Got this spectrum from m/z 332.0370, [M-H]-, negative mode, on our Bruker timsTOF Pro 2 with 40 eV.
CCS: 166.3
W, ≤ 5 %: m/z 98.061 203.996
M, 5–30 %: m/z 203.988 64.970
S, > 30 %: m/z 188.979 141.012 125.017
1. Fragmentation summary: 203.988 C7H7ClNO2S-; 188.979 C7H6ClO2S-; 141.012 C7H6ClO-; 125.017 C7H6Cl-; 64.970 HO2S-
2. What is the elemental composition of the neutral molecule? C13H16ClNO5S
3. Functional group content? carboxylic acid; alcohol; sulfonamide; benzene ring; piperidine; aryl chloride
4. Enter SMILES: c1c(S(=O)(=O)N2CCCC(O)C2)cc(C(=O)O)c(C)c1Cl
